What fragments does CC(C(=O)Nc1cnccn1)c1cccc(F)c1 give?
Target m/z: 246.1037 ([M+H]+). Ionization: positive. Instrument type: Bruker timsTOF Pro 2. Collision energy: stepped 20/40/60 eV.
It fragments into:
Ion m/z|intensity|label
96.0560|100|C4H6N3+
123.0610|43|C8H8F+
103.0547|34|C8H7+
246.1041|30|C13H13FN3O+
77.0390|18|C6H5+
79.0295|8|C4H3N2+
69.0452|7|
97.0425|3|
228.0933|2|C13H11FN3+
